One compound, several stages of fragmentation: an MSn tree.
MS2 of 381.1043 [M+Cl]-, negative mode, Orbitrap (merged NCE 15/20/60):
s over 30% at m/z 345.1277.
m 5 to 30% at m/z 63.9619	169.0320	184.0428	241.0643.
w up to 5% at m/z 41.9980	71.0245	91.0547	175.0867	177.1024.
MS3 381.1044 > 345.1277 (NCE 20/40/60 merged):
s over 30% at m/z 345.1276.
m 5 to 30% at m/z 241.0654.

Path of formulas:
C18H22ClN2O3S- -(ClH)-> C18H21N2O3S-
Chemical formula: C18H22N2O3S
Q: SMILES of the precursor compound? c1cc(C)c(S(=O)(=O)NCC(=O)NCCc2ccccc2)cc1C
Chemical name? 2-(2,5-dimethylphenylsulfonamido)-N-phenethylacetamide
